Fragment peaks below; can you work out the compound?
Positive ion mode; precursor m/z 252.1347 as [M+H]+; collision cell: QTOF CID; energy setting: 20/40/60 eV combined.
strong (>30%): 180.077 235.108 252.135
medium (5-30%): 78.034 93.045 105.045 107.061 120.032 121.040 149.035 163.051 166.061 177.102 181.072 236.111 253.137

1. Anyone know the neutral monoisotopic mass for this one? 251.1270
2. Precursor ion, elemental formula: C12H18N3O3+
3. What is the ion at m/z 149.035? C7H5N2O2+
4. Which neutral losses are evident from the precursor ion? H3N (ammonia) to 235.108
5. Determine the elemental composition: C12H17N3O3
6. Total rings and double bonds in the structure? 6
7. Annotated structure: COc1ncc(NCC2(C)COC2)cc1C(N)=O
